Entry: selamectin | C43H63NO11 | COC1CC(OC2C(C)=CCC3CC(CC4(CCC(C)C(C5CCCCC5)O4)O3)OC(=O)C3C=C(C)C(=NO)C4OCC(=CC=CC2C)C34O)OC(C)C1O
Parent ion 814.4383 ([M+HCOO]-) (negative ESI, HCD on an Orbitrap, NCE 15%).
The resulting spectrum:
| m/z | rel. int. | ion |
|---|---|---|
| 768.4315 | 999 | C43H62NO11- |
| 750.4202 | 96 | C43H60NO10- |
| 570.3226 | 89 | C36H44NO5- |
| 85.0288 | 110 | C4H5O2- |
